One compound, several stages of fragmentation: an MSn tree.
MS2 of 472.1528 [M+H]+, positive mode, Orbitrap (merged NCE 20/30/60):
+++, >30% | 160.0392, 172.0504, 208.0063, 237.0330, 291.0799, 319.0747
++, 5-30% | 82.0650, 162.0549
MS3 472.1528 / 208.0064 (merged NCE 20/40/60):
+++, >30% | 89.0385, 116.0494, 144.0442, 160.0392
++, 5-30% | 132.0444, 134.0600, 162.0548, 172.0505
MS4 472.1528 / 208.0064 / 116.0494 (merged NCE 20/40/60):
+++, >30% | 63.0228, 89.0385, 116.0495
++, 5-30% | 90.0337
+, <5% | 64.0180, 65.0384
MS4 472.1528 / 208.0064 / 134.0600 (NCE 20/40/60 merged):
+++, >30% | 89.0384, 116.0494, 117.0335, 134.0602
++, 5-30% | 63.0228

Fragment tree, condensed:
C23H26N3O6S+, minus C14H20N2O3 gives C9H6NO3S+, minus CO3S gives C8H6N+
Q: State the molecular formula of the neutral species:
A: C23H25N3O6S
Q: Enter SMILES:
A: COc1ccc(NC(=O)C2CCN(S(=O)(=O)c3ccc4[nH]c(=O)ccc4c3)CC2)c(OC)c1
Q: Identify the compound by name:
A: N-(2,4-dimethoxyphenyl)-1-[(2-oxo-1,2-dihydroquinolin-6-yl)sulfonyl]piperidine-4-carboxamide
